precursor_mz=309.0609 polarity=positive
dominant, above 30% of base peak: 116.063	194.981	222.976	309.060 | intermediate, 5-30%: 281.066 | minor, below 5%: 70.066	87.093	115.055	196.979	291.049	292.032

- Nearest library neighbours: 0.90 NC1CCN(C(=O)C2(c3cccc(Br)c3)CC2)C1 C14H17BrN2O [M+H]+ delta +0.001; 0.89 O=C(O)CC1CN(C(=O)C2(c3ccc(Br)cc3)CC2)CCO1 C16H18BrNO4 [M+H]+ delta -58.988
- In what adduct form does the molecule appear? [M+H]+
- Formula: C14H17BrN2O
- Formula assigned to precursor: C14H18BrN2O+
- Assigned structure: C(=O)(N1CCC(N)C1)C1(c2ccc(Br)cc2)CC1
- MS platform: Bruker timsTOF Pro 2
- Energy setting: 20 eV
